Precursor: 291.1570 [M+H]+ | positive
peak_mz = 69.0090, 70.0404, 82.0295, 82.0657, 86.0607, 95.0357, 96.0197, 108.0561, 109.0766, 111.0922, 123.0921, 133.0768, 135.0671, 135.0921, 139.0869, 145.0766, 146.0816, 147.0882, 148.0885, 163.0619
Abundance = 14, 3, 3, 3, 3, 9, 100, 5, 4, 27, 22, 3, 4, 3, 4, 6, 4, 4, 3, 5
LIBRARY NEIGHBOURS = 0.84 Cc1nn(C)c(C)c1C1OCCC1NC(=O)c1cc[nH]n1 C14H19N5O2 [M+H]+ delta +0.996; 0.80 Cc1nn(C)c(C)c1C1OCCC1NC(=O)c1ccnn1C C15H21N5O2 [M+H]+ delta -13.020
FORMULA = C13H18N6O2
SMILES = Cc1nn(C)c(C)c1C1OCCC1NC(=O)c1nc[nH]n1
NAME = N-[(2R,3S)-2-(1,3,5-trimethyl-1H-pyrazol-4-yl)oxolan-3-yl]-1H-1,2,4-triazole-3-carboxamide
INSTRUMENT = Bruker timsTOF Pro 2
COLLISION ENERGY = 60 eV
CCS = 167.6
